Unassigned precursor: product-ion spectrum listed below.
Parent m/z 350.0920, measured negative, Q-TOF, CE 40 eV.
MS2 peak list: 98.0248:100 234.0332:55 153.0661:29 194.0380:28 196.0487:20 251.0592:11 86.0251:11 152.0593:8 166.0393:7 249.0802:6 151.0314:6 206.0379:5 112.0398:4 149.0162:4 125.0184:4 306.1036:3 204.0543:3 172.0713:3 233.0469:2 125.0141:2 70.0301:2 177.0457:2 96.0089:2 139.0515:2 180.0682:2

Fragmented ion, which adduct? [M-H]-. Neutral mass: 351.0986. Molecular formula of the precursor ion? C16H17ClN3O4-. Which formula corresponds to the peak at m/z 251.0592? C12H12ClN2O2-. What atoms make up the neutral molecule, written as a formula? C16H18ClN3O4. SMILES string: CN1C(=O)CC(C(=O)NCC2COC(=O)N2)C1c1cccc(Cl)c1.
